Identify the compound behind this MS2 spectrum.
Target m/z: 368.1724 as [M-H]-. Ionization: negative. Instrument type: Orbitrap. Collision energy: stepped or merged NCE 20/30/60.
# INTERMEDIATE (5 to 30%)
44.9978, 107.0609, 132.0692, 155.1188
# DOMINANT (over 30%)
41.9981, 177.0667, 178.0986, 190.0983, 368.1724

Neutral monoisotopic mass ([M-H]-): 368.1724 + 1.0073 = 369.1797 Da
26 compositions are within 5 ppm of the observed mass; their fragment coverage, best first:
C19H23N5O3 -1.1 ppm, 100%
C13H24N9O2P +1.7 ppm, 100%
C16H24FN5O4 -4.2 ppm, 100%
Candidate C19H23N5O3 preferred (-1.1 ppm, RDBE 11); candidates such as C13H24N9O2P achieve the same coverage only with more heteroatom kinds.
My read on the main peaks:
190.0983 C10H12N3O-, loss of C9H10N2O2
178.0986 C9H12N3O-, loss of C10H10N2O2
177.0667 C9H9N2O2-, loss of C10H13N3O
132.0692 C8H8N2-, loss of C11H14N3O3
41.9981 CNO-, loss of C18H22N4O2; cyanate
Which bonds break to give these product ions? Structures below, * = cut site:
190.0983 *CCC(C1CC1)C(*)c1n[nH]c(=O)n1C
178.0986 *CC(C1CC1)C(*)c1n[nH]c(=O)n1C
177.0667 *N(*)C(=O)c1cnc2c(c1)CCOC2
Taken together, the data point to Cn1c(C2C(C3CC3)CCN2C(=O)c2cnc3c(c2)CCOC3)n[nH]c1=O (C19H23N5O3).
